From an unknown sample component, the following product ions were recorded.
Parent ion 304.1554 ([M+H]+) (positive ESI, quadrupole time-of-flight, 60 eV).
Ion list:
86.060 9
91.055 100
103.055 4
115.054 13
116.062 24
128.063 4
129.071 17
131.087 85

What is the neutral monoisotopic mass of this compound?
303.1471
Which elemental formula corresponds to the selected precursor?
C17H22NO4+
List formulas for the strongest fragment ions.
131.087 C10H11+, 116.062 C9H8+, 91.055 C7H7+
What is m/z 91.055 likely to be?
C7H7+
Proposed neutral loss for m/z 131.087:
C7H11NO4
Substructure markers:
91.055 = benzyl/tropylium
Molecular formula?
C17H21NO4
Q: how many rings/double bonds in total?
8
List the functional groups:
carboxylic acid; amide; benzene ring; morpholine
Report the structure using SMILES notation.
C(=O)(CC1CCCc2ccccc21)N1CCOC(C(=O)O)C1
Name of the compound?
4-[2-(1,2,3,4-tetrahydronaphthalen-1-yl)acetyl]morpholine-2-carboxylic acid
